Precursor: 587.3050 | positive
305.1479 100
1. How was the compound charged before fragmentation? [2M+Na]+
2. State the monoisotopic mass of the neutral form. 282.1580
3. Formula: C14H22N2O4
4. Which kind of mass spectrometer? Bruker timsTOF Pro 2
5. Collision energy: 20/40/60 eV combined
6. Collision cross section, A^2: 226.7
